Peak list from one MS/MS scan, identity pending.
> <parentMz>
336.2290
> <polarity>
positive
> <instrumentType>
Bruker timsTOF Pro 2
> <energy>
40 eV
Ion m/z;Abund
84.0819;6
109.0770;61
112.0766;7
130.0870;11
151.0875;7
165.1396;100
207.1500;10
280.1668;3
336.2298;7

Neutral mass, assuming [M+H]+: 336.2290 - 1.0073 = 335.2217 Da.
10 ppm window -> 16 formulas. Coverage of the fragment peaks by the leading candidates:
C18H29N3O3 +2.5 ppm, 100%
C12H30N7O2P +5.6 ppm, 91%
C11H26FN9O2 +7.1 ppm, 96%
Highest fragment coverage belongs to C18H29N3O3, which deviates by +2.5 ppm and has RDBE 6.
Assigned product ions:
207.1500 C12H19N2O+, loss of C6H11NO2
165.1396 C10H17N2+, loss of C8H13NO3
151.0875 C8H11N2O+, loss of C10H19NO2
130.0870 C6H12NO2+, loss of C12H18N2O
112.0766 C6H10NO+, loss of C12H20N2O2
109.0770 C6H9N2+, loss of C12H21NO3
84.0819 C5H10N+, loss of C13H20N2O3
Bond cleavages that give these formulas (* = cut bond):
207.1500 *C(=O)CCc1c(C)nn(CC(C)C)c1C
165.1396 *Cc1c(C)nn(CC(C)C)c1C
151.0875 *C(=O)CCc1c(C)nn(*)c1C
130.0870 *N1CCC(C)(C(=O)O)C1
Result: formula C18H29N3O3, SMILES CC1(C(=O)O)CCN(C(=O)CCc2c(C)nn(CC(C)C)c2C)C1
Be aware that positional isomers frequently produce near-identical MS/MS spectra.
